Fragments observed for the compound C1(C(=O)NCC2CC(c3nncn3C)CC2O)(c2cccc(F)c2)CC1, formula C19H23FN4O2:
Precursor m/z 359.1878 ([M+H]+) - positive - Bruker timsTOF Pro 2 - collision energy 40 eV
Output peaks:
peak_mz | Int. | Ion
341.179 | 6 | C19H22FN4O+
180.114 | 2 | 
163.056 | 3 | C10H8FO+
162.103 | 35 | 
150.104 | 2 | 
147.080 | 3 | C10H11O+
135.061 | 100 | C9H8F+
133.046 | 5 | C9H6F+
115.055 | 12 | 
109.045 | 4 | C7H6F+
84.056 | 2 | C3H6N3+
CCS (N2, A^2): 187.5
